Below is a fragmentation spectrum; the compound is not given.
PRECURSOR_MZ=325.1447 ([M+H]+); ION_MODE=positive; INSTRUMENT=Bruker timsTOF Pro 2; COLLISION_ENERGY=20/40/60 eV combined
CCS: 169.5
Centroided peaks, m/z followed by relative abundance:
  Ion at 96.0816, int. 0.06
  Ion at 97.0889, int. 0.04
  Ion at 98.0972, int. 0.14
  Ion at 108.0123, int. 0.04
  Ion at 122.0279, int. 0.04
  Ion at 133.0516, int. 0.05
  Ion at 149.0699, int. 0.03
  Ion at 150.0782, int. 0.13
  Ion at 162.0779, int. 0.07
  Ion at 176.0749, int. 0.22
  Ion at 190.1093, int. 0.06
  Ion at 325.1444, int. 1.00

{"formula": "C13H20N6O2S", "smiles": "Cn1ncc2c(NCC3CCN(S(C)(=O)=O)CC3)ncnc21"}
